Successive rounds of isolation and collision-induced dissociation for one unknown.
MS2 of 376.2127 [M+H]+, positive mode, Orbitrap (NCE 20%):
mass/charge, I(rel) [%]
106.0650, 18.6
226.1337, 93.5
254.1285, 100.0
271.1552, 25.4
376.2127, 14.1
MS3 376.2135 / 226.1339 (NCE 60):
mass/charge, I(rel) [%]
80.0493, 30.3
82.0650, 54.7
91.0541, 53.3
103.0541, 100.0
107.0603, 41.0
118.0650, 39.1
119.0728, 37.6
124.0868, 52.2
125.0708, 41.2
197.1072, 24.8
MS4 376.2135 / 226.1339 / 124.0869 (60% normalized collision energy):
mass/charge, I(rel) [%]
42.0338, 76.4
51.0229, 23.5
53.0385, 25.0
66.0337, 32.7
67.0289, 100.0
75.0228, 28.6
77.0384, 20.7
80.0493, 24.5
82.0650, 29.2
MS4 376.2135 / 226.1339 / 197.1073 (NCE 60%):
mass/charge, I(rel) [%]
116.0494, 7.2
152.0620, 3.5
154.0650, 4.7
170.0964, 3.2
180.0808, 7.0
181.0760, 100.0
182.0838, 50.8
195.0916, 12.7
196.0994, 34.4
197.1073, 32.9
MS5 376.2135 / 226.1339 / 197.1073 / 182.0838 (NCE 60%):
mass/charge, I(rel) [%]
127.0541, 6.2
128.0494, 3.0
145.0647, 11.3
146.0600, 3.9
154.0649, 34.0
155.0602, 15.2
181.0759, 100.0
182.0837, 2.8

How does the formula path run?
C22H26N5O+, minus C8H10N2O gives C14H16N3+, minus C8H6 gives C6H10N3+
C22H26N5O+, minus C8H10N2O gives C14H16N3+, minus CH3N gives C13H13N2+, minus CH3 gives C12H10N2+
- Neutral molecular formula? C22H25N5O
- Please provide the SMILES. Cc1cc(C)nc(NC(Cc2ccccc2)C(=O)NCCc2ccncc2)n1
